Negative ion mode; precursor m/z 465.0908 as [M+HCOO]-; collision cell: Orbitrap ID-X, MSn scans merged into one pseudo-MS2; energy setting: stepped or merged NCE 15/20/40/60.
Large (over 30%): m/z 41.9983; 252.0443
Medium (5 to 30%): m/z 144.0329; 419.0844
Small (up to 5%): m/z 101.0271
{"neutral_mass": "420.0926", "formula": "C18H20N4O4S2", "fragments": "419.0844 C18H19N4O4S2-; 252.0443 C10H10N3O3S-; 41.9983 CNO-", "diagnostic_ions": "41.9983 = cyanate", "rdbe": "11", "smiles": "c1(-c2nnc(C(=O)NC(CC)c3cccs3)o2)ccc(S(=O)(=O)N(C)C)cc1", "name": "5-[4-(DIMETHYLSULFAMOYL)PHENYL]-N-[1-(THIOPHEN-2-YL)PROPYL]-1,3,4-OXADIAZOLE-2-CARBOXAMIDE"}
